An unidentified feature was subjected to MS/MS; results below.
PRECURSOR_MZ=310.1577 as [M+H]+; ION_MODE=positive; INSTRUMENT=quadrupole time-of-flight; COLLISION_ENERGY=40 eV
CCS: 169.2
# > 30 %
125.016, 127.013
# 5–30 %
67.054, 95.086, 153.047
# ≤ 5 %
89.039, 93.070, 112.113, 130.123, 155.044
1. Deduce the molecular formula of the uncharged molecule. C17H24ClNO2
2. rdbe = 6
3. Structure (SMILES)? CC(Cc1cccc(Cl)c1)C(=O)NCC1(CCO)CCC1
